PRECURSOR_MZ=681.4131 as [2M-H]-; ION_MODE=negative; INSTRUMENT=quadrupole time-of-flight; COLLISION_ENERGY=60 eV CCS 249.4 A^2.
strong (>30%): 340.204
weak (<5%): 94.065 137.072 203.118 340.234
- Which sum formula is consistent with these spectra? C20H27N3O2
- What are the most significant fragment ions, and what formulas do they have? 340.204 C20H26N3O2-, 137.072 C7H9N2O-
- Which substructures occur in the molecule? amide; alcohol; tertiary amine; benzene ring; piperidine
- Assigned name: N-[1-benzyl-4-(hydroxymethyl)piperidin-3-yl]-3,5-dimethyl-1H-pyrrole-2-carboxamide
- SMILES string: Cc1cc(C)c(C(=O)NC2CN(Cc3ccccc3)CCC2CO)[nH]1
